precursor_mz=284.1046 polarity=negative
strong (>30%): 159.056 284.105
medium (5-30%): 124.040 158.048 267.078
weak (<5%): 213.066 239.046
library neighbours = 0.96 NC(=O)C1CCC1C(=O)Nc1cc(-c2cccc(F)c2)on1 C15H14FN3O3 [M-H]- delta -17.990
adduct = [M-H]-
neutral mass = 285.1113
formula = C15H15N3O3
fragments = 267.078 C15H11N2O3-; 159.056 C9H7N2O-; 158.048 C9H6N2O-; 124.040 C6H6NO2-
smiles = NC(=O)C1CCC1C(=O)Nc1cc(-c2ccccc2)on1
instrument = Bruker timsTOF Pro 2
collision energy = 20/40/60 eV combined
ccs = 171.3
